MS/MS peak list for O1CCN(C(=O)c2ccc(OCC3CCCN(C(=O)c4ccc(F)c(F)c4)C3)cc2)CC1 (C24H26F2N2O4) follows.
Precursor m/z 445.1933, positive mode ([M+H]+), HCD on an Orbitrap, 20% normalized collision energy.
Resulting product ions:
# MZ  height  label
238.104  1.00  C13H14F2NO+
376.136  0.45
358.125  0.15  C20H18F2NO3+
445.194  0.15  C24H27F2N2O4+
